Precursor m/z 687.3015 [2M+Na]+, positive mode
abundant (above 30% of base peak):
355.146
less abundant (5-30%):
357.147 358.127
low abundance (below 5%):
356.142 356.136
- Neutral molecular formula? C18H24N2O2S
- Instrument: Bruker timsTOF Pro 2
- CE: 20 eV
- CCS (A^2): 253.1
